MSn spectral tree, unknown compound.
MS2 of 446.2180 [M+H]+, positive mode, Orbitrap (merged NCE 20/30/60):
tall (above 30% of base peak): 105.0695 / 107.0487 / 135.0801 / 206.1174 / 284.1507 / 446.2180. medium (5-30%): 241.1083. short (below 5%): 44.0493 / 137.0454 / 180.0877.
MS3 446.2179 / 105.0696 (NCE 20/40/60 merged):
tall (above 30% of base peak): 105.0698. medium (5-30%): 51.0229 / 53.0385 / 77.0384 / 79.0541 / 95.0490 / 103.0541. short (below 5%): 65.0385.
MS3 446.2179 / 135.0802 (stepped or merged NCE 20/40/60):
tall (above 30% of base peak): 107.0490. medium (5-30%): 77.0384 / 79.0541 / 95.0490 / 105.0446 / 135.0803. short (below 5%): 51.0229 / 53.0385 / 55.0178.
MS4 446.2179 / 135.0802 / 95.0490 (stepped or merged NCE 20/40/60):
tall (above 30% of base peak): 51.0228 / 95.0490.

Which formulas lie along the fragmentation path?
C25H28N5O3+, minus C17H19N5O3 gives C8H9+
C25H28N5O3+, minus C16H17N5O2 gives C9H11O+, minus C3H4 gives C6H7O+
1. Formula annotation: C25H27N5O3
2. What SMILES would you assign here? CCOc1ccc(CC(=O)NCCn2ncc3c(=O)n(Cc4ccccc4C)cnc32)cc1
